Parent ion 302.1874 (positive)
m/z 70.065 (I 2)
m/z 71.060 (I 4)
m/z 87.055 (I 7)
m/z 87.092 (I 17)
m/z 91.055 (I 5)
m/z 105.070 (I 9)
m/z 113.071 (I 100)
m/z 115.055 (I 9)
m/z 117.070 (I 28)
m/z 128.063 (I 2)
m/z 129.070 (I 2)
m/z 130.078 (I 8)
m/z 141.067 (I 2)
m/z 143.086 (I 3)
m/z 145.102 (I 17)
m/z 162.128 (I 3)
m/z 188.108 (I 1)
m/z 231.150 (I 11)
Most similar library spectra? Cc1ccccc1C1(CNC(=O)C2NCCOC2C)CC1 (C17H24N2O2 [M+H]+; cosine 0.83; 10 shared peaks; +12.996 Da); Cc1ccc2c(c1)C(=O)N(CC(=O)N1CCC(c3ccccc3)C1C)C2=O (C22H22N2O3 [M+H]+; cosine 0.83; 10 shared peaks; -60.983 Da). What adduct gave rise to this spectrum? [M+H]+. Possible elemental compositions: C14H24FN3O3 (-0.2 ppm), C10H23N9S (+1.4 ppm), C17H23N3O2 (+3.6 ppm), C12H23F4N3O (+8.0 ppm); 17 CHNOPSFCl formulas within 10 ppm. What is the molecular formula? C17H23N3O2. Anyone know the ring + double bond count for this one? 8. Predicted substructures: lactam; urea; benzene ring; piperazine. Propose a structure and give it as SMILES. Cc1ccccc1C1(CNC(=O)N2CCNC(=O)C2C)CC1. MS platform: Bruker timsTOF Pro 2. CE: 40 eV.
